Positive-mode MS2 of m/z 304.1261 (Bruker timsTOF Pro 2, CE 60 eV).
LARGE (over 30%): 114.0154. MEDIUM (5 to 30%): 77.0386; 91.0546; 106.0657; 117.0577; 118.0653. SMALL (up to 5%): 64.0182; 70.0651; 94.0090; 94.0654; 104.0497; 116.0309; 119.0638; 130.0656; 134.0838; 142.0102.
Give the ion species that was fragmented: [M+H]+. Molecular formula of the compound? C16H15F2N3O. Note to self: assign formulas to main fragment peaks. 118.0653 C8H8N+, 114.0154 C5H2F2N+, 106.0657 C7H8N+, 91.0546 C7H7+, 77.0386 C6H5+. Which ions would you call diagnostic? 77.0386 = phenyl; 70.0651 = pyrrolinium (proline/pyrrolidine immonium). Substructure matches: amide; aniline nitrogen; benzene ring; pyridine; pyrrolidine; aryl fluoride. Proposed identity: 1-(3,5-difluoropyridine-2-carbonyl)-N-phenylpyrrolidin-3-amine. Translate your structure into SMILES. O=C(c1ncc(F)cc1F)N1CCC(Nc2ccccc2)C1.
